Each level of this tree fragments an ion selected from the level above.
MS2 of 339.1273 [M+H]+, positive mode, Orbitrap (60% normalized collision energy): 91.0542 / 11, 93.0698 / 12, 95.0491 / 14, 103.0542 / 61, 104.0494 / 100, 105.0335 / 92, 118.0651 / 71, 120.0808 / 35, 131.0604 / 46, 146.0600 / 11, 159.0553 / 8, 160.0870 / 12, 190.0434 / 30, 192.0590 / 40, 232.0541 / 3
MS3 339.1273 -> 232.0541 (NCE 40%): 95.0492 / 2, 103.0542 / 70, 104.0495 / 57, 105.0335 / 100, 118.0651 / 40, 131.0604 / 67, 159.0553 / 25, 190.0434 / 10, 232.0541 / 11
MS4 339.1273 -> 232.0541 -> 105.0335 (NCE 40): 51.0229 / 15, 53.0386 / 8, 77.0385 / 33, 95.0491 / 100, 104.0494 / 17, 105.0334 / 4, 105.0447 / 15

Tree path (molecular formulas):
C18H19N4OS+ -(C7H9N)-> C11H10N3OS+ -(C4H5N3S)-> C7H5O+
Which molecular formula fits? C18H18N4OS. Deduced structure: O=C(CSc1nnc(-c2ccccc2)n1C)Nc1ccc(C)cc1.
